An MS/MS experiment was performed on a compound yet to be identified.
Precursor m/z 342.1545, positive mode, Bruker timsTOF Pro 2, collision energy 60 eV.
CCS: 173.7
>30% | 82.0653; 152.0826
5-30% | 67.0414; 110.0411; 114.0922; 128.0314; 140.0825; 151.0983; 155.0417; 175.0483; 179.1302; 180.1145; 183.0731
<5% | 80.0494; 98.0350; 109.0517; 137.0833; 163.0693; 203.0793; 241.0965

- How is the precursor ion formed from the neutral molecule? [M+H]+
- Which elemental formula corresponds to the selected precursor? C15H19F3N5O+
- Which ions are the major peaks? 203.0793 C9H10F3N2+, 183.0731 C9H9F2N2+, 180.1145 C9H14N3O+, 175.0483 C7H6F3N2+, 155.0417 C7H5F2N2+, 152.0826 C7H10N3O+, 151.0983 C7H11N4+, 140.0825 C6H10N3O+
- Give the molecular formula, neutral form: C15H18F3N5O
- Which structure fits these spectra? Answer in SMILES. O=c1n(CCCNc2ncccc2C(F)(F)F)nc2n1CCCC2
